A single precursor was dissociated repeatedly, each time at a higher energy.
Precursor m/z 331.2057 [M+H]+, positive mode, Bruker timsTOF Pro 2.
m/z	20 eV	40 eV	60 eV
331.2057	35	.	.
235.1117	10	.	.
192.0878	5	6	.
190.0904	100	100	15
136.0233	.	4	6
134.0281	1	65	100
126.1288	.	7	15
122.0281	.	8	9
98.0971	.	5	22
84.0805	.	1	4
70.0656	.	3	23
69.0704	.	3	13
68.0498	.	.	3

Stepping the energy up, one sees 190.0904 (C8H16NO2S+) lose its lead to 134.0281 (C4H8NO2S+).
1. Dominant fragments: 190.0904 C8H16NO2S+; 134.0281 C4H8NO2S+; 126.1288 C8H16N+; 98.0971 C6H12N+; 70.0656 C4H8N+; 69.0704 C5H9+
2. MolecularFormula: C16H30N2O3S
3. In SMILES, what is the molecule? CCCCC(C(=O)NC1CCCC(C)C1)N1CCCS1(=O)=O
